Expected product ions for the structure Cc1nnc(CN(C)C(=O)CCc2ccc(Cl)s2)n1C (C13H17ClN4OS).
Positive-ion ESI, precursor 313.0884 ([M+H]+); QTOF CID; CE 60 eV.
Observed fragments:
30-100%: m/z 98.072 [C4H8N3+]	130.972 [C5H4ClS+]
5-30%: m/z 109.011 [C6H5S+]	111.080
0-5%: m/z 87.000	110.071 [C5H8N3+]	137.006 [C7H5OS+]	138.067 [C6H8N3O+]
